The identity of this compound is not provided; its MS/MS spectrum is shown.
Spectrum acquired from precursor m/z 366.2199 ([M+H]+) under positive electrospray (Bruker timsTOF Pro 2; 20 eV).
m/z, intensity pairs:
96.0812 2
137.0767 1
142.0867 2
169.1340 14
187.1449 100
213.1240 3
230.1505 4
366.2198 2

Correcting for [M+H]+, the parent compound comes out at 366.2199 - 1.0073 = 365.2126 Da.
The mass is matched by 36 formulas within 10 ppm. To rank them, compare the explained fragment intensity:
C16H29F2N3O4 0.0 ppm, 100%
C11H27N9O5 -2.4 ppm, 100%
C19H28FN3O3 +3.2 ppm, 100%
C14H26F3N7O -6.8 ppm, 100%
While C19H28FN3O3 and C11H27N9O5 explain an equal share of the peaks, the assignment goes to C19H28FN3O3 (+3.2 ppm, RDBE 7).
Going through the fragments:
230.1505 C10H20N3O3+, loss of C9H9F
187.1449 C9H19N2O2+, loss of C10H10FNO
169.1340 C9H17N2O+, loss of C10H12FNO2
Record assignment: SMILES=Cc1ccc(C(C)NC(=O)N2CCCC(O)(CC(=O)N(C)C)C2)cc1F; formula=C19H28FN3O3
